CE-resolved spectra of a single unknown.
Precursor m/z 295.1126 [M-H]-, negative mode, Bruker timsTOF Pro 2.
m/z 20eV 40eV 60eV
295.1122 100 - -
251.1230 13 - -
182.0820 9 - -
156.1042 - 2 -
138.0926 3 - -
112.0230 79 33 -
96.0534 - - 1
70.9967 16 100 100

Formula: C14H20N2O3S
Smiles: Cc1nc(C)c(C(=O)N2CCCCC2CCC(=O)O)s1
